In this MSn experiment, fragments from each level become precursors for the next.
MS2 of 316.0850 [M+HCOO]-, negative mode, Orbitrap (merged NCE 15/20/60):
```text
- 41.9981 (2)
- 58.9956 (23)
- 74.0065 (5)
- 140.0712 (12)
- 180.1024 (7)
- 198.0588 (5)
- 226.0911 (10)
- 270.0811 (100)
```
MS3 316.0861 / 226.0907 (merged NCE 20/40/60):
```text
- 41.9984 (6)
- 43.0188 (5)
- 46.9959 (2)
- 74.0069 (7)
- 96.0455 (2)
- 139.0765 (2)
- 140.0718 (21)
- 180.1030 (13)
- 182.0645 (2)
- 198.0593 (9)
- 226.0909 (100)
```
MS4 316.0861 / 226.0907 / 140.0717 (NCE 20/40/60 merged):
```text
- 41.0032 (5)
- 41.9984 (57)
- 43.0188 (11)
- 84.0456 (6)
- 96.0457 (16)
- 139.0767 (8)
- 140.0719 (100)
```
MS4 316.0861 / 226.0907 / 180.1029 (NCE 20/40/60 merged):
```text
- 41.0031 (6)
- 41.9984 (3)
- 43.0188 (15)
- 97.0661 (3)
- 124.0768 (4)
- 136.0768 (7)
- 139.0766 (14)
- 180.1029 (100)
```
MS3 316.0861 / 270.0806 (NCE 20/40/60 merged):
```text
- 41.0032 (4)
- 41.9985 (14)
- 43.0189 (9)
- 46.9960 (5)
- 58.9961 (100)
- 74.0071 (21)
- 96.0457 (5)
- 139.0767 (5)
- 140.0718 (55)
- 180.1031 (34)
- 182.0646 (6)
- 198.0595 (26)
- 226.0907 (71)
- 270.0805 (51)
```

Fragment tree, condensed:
C13H18NO6S-, minus C2H2O4 gives C11H16NO2S-, minus C4H6S gives C7H10NO2-
C13H18NO6S-, minus C2H2O4 gives C11H16NO2S-, minus CH2S gives C10H14NO2-
C13H18NO6S-, minus CH2O2 gives C12H16NO4S-
Write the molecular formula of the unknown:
C12H17NO4S
Q: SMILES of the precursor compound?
O=C(O)C1CC(NC(=O)C2CC3CCC2O3)CS1
